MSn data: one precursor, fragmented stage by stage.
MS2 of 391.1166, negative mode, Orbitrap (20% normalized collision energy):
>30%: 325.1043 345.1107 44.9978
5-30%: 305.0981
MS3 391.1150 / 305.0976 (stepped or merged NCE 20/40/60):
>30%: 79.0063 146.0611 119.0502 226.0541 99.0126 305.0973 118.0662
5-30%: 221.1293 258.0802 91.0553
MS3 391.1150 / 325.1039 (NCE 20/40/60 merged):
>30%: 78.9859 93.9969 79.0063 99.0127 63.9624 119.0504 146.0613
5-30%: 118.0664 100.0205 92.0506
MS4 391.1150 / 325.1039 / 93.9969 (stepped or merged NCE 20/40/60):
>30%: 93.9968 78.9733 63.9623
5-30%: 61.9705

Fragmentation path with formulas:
C13H22F3N2O6S-, minus CH4F2O2 gives C12H18FN2O4S-
C13H22F3N2O6S-, minus CH3FO2 gives C12H19F2N2O4S-, minus C11H15F2NO2 gives CH4NO2S-
Adduct	[M+HCOO]-
Formula	C12H21F3N2O4S
Smiles	COC1(CNC(=O)CCC(F)(F)F)CCN(S(C)(=O)=O)CC1
